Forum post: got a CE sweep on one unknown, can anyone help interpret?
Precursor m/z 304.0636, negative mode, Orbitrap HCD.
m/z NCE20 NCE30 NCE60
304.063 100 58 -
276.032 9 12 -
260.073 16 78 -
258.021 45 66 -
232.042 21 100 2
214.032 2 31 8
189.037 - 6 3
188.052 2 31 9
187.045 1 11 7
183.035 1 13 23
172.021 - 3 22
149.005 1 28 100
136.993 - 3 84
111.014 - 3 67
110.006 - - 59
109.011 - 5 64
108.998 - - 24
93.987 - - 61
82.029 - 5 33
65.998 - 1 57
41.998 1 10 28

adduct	[M-H]-
fragments	276.032 C13H10NO4S-, 260.073 C14H14NO2S-, 258.021 C13H8NO3S-, 214.032 C12H8NOS-, 188.052 C11H10NS-, 183.035 C8H9NO2S-, 172.021 C10H6NS-, 136.993 C6H3NOS-
formula	C15H15NO4S
smiles	CCOC(=O)c1c(C)[nH]c(=O)c(Sc2ccccc2)c1O
